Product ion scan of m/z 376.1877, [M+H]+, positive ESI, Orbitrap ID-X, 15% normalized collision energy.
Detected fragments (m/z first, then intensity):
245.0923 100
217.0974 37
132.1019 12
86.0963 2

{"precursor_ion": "C19H26N3O5+", "fragments": "245.0923 C13H13N2O3+; 217.0974 C12H13N2O2+; 132.1019 C6H14NO2+", "formula": "C19H25N3O5", "class": "Organic acids and derivatives / Carboxylic acids and derivatives", "groups": "carboxylic acid; amide; benzene ring; pyrimidine", "smiles": "c1cccc2c(=O)n(C(C(=O)NC(CC(C)C)C(=O)O)C(C)C)c(=O)[nH]c12", "name": "EiM07-17670"}
